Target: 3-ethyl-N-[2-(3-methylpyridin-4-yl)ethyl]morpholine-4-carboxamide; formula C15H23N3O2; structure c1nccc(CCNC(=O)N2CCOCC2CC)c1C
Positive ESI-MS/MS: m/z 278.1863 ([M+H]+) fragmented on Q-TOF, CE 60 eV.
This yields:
77.039  17
91.054  6
92.050  9
104.050  5
118.066  10
120.081  100
CCS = 167.9
